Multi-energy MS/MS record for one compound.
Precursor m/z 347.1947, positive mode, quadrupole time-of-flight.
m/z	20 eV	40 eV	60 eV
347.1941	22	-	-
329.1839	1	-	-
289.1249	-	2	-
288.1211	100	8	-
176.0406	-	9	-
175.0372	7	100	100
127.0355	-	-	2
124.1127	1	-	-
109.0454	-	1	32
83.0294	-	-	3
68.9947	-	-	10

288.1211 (C14H17F3NO2+) dominates at low energy and 175.0372 (C8H6F3O+) at high energy.
Q: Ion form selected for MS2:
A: [M+H]+
Q: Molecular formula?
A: C17H25F3N2O2
Q: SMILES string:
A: CC(C)NC1(CO)CCN(Cc2ccc(OC(F)(F)F)cc2)CC1
Q: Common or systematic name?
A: {4-[(propan-2-yl)amino]-1-{[4-(trifluoromethoxy)phenyl]methyl}piperidin-4-yl}methanol
